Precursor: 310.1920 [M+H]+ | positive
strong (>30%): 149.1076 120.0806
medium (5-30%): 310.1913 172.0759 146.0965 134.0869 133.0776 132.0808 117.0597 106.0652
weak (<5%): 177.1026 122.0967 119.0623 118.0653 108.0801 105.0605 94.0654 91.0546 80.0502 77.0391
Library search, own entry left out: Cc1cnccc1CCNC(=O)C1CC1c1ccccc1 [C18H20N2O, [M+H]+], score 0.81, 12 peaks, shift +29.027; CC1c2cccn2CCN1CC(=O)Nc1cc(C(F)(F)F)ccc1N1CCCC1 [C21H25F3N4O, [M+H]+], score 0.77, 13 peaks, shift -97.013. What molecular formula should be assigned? C19H23N3O. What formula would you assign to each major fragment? 172.0759 C11H10NO+; 149.1076 C9H13N2+; 132.0808 C9H10N+; 120.0806 C8H10N+; 106.0652 C7H8N+. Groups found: amide; tertiary amine; benzene ring. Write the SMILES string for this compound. CC1c2cccn2CCN1CC(=O)Nc1ccc2c(c1)CCC2. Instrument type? Bruker timsTOF Pro 2. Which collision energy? stepped 20/40/60 eV. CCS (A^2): 179.2.
